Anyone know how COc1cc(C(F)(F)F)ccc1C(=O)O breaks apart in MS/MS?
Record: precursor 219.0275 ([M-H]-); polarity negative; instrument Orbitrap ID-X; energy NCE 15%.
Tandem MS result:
219.027:7[C9H6F3O3-] 189.017:5[C8H4F3O2-] 175.037:39[C8H6F3O-] 155.031:8[C8H5F2O-] 145.027:100[C7H4F3-] 135.025:8[C8H4FO-]
